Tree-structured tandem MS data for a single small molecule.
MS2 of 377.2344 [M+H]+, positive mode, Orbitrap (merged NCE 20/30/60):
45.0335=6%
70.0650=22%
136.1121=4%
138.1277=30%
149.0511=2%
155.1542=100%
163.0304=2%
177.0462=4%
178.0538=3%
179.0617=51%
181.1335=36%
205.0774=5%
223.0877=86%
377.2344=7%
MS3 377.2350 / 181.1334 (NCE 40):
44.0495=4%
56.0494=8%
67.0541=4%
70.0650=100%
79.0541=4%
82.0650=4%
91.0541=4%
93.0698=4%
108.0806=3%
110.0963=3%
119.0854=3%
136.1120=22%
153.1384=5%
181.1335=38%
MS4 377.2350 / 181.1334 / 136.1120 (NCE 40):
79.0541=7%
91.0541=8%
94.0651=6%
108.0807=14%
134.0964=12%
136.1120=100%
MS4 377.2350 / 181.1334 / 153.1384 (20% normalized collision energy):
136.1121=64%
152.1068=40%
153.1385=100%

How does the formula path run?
C20H30FN4O2+, minus C10H13FN2O gives C10H17N2O+, minus CH3NO gives C9H14N+
C20H30FN4O2+, minus C10H13FN2O gives C10H17N2O+, minus CO gives C9H17N2+
Q: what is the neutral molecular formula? C20H29FN4O2. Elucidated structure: C1(C2CCCN2)CCN(C(=O)Nc2cc(F)cc(N3CCOCC3)c2)CC1.
